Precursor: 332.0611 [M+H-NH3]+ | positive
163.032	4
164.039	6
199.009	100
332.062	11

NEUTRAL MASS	348.0796
FORMULA	C18H18Cl2N2O
FRAGMENTS	199.009 C10H9Cl2+, 164.039 C10H9Cl+, 163.032 C10H8Cl+
SMILES	NCc1ccc(NC(=O)C2(c3c(Cl)cccc3Cl)CCC2)cc1
INSTRUMENT	Bruker timsTOF Pro 2
COLLISION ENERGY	20 eV
CCS	170.0
